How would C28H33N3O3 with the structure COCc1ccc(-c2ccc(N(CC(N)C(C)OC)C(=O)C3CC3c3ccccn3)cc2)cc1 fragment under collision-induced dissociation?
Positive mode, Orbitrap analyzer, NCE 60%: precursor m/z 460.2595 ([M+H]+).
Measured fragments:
* 45.0333 [4] C2H5O+
* 55.0540 [6] C4H7+
* 59.0489 [16] C3H7O+
* 73.0645 [8] C4H9O+
* 85.0645 [13] C5H9O+
* 91.0539 [7] C7H7+
* 117.0571 [8] C8H7N+
* 118.0648 [100] C8H8N+
* 145.0759 [20] C9H9N2+
* 146.0599 [40] C9H8NO+
* 195.1043 [6] C14H13N+
* 226.1230 [28] C15H16NO+
